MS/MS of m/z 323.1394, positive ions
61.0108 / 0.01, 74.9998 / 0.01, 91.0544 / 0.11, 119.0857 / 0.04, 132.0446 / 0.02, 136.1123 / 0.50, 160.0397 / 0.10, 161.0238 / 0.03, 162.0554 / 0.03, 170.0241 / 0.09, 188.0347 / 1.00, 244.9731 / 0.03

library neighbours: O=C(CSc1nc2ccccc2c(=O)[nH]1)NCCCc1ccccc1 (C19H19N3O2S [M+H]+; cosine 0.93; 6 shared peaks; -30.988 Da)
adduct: [M+H]+
formula: C19H18N2O3
fragments: 188.0347 C10H6NO3+; 170.0241 C10H4NO2+; 162.0554 C9H8NO2+; 160.0397 C9H6NO2+; 136.1123 C9H14N+; 119.0857 C9H11+; 91.0544 C7H7+
diagnostic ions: 91.0544 = benzyl/tropylium
class: Phenylpropanoids and polyketides > Cinnamic acids and derivatives > Hydroxycinnamic acids and derivatives
name: TYRPHOSTIN AG 555
smiles: N#CC(=Cc1ccc(O)c(O)c1)C(=O)NCCCc1ccccc1
instrument: Orbitrap ID-X
collision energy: 30% (normalized)
